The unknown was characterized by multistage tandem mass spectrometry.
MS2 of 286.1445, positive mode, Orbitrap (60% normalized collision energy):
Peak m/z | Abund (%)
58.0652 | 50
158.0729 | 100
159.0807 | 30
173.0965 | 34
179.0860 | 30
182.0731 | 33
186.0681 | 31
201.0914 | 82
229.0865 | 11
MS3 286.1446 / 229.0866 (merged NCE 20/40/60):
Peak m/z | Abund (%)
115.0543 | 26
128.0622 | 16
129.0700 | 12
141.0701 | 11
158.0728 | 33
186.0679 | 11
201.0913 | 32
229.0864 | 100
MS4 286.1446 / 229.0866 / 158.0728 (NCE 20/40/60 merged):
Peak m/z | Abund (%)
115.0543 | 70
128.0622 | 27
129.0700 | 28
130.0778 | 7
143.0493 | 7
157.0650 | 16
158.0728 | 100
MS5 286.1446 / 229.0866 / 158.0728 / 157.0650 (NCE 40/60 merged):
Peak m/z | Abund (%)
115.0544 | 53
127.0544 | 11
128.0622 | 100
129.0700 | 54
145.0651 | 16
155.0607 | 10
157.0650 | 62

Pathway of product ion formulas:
C17H20NO3+, minus C3H7N gives C14H13O3+, minus C3H3O2 gives C11H10O+, minus H gives C11H9O+
- What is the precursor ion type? [M+H]+
- what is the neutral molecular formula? C17H19NO3
- Assigned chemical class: Amaryllidaceae alkaloids / Galanthamine-type amaryllidaceae alkaloids
- Structure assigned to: Galanthaminone
- Assigned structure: COc1ccc2c3c1OC1CC(=O)C=CC31CCN(C)C2
